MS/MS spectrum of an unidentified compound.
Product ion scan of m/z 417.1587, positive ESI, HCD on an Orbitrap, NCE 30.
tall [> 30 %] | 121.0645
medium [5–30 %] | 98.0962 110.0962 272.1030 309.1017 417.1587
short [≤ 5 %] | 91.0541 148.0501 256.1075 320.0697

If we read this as [M+H]+, the neutral should be 417.1587 - 1.0073 = 416.1514 Da.
Accurate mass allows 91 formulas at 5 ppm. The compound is C20H24N4O4S (-1.0 ppm, 11 rings plus double bonds).
Given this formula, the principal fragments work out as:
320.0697 C14H14N3O4S+, loss of C6H11N
309.1017 C13H17N4O3S+, loss of C7H8O
121.0645 C8H9O+, loss of C12H16N4O3S
98.0962 C6H12N+, loss of C14H13N3O4S
Annotation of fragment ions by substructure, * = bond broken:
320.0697 *S(=O)(=O)c1ccc2nn(Cc3cccc(OC)c3)c(=O)n2c1
309.1017 *Cn1nc2ccc(S(=O)(=O)N3CCC(C)CC3)cn2c1=O
121.0645 *Cc1cccc(OC)c1
98.0962 *N1CCC(C)CC1
The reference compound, COc1cccc(Cn2nc3ccc(S(=O)(=O)N4CCC(C)CC4)cn3c2=O)c1, has the formula C20H24N4O4S.
